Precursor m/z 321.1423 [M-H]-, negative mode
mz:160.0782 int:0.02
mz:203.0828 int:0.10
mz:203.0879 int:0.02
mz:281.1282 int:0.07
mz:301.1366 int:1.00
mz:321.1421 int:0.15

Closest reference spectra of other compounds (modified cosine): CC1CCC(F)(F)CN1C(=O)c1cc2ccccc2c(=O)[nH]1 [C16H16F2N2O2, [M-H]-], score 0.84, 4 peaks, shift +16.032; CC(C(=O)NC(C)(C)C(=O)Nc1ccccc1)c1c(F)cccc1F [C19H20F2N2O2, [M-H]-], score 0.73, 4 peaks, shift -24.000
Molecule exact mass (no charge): 322.1493
State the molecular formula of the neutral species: C17H20F2N2O2
Title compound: N-[(2,2-difluorocyclopentyl)methyl]-1-methyl-2-oxo-1,2,3,4-tetrahydroquinoline-6-carboxamide
Connectivity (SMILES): CN1C(=O)CCc2cc(C(=O)NCC3CCCC3(F)F)ccc21
Which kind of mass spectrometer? Bruker timsTOF Pro 2
Energy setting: 20 eV
Collision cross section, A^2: 181.4
